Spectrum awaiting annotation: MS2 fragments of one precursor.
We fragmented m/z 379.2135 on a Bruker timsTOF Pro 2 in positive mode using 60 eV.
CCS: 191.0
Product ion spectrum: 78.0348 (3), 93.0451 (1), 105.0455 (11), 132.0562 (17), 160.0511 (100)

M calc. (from [M+H]+): 379.2135 - 1.0073 = 378.2062 Da
Accurate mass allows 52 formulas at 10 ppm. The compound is C22H26N4O2 (+1.7 ppm, 12 rings plus double bonds).
Peak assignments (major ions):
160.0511 C8H6N3O+, loss of C14H21NO
132.0562 C7H6N3+, loss of C15H21NO2
For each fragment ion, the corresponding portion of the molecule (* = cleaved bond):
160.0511 *C(=O)c1cnn2ccc(C)nc12
132.0562 *c1cnn2ccc(C)nc12
Verdict: c1cn2ncc(C(=O)N(CCc3ccc(C)cc3)CC3CCCO3)c2nc1C (formula C22H26N4O2).
